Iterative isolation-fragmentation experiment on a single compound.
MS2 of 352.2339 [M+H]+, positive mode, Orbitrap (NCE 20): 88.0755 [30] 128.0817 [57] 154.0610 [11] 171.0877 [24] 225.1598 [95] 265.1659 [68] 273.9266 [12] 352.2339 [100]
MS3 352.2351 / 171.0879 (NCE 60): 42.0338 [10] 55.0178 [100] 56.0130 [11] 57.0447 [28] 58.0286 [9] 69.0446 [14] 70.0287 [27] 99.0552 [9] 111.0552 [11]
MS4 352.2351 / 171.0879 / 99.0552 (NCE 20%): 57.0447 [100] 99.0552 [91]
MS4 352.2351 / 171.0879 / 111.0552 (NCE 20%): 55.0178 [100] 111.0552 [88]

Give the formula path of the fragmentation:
C17H30N5O3+, minus C11H19NO gives C6H11N4O2+, minus C2H4N2O gives C4H7N2O+
C17H30N5O3+, minus C11H19NO gives C6H11N4O2+, minus CH4N2O gives C5H7N2O+
Q: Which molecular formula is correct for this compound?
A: C17H29N5O3
Q: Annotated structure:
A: Cc1noc(CCNC(=O)NCC2(N3CCOCC3)CCCCC2)n1
